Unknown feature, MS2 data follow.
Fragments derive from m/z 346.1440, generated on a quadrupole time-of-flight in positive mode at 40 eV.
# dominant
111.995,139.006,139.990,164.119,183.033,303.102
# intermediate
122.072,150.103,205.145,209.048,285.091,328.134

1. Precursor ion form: [M+H]+
2. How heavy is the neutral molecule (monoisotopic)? 345.1356
3. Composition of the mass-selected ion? C17H21ClN5O+
4. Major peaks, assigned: 183.033 C8H8ClN2O+; 164.119 C9H14N3+; 139.990 C6H3ClNO+; 139.006 C6H4ClN2+; 111.995 C5H3ClN+
5. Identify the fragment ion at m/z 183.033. C8H8ClN2O+
6. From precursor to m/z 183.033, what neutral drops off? C9H13N3
7. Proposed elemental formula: C17H20ClN5O
8. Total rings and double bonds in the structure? 10
9. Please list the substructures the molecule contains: amide, aniline nitrogen, pyridine, piperazine, pyrazole, aryl chloride
10. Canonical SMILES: CC1(c2cc(N3CCN(C(=O)c4ccc(Cl)cn4)CC3)[nH]n2)CC1
11. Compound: 1-(5-chloropyridine-2-carbonyl)-4-[3-(1-methylcyclopropyl)-1H-pyrazol-5-yl]piperazine
